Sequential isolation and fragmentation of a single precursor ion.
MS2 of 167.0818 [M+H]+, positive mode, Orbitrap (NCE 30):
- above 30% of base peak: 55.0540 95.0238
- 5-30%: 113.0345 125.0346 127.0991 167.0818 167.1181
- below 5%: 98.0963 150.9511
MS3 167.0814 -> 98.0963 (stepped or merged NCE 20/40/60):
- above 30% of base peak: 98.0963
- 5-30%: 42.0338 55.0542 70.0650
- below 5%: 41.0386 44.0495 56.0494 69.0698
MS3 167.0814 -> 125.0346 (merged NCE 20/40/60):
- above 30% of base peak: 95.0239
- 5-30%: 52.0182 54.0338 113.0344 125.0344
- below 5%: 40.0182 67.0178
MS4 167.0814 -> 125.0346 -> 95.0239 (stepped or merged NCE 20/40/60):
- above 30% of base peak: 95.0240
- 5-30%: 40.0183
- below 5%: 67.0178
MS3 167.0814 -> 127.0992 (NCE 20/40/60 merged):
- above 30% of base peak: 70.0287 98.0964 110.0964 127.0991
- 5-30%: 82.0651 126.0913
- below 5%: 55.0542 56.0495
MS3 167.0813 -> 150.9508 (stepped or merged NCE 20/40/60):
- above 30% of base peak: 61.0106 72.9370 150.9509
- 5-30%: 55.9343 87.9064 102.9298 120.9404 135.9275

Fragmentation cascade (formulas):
C8H11N2O2+ -(C3H6)-> C5H5N2O2+ -(CH2O)-> C4H3N2O+
1. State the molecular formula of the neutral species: C8H10N2O2
2. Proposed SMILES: O=C(O)c1ccnn1CC1CC1
